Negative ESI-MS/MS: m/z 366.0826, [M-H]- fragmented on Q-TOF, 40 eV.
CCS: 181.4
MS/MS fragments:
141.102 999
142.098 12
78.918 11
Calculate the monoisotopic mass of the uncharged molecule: 367.0895
Empirical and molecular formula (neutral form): C16H22BrN3O2
Write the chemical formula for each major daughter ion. 141.102 C7H13N2O-
Assign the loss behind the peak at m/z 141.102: C9H8BrNO
Give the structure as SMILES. c1(Br)ccc(C(C)NC(=O)N2CCCC(CC(N)=O)C2)cc1
Substance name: N-[(1R)-1-(4-bromophenyl)ethyl]-3-(carbamoylmethyl)piperidine-1-carboxamide
